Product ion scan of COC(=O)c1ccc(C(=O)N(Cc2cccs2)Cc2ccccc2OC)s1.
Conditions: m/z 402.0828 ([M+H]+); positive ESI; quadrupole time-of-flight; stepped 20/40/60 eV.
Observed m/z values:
121.0652 (100), 97.0108 (94), 91.0543 (61), 168.9961 (8), 93.0700 (8), 217.0687 (6), 99.0070 (5)
CCS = 191.7
